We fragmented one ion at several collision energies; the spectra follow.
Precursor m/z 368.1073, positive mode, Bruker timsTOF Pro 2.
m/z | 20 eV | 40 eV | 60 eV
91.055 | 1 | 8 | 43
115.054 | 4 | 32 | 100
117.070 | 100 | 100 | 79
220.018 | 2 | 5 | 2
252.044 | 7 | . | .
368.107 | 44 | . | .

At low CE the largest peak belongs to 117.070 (C9H9+); by high CE, 115.054 (C9H7+) is largest.
What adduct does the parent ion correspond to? [M+H]+
Which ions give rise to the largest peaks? 117.070 C9H9+; 115.054 C9H7+; 91.055 C7H7+
Which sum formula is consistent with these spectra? C19H17N3O3S
Inferred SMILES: C(=Cc1ccccc1)CSc1nc2nc(C)cc(C(=O)OC)c2c(=O)[nH]1
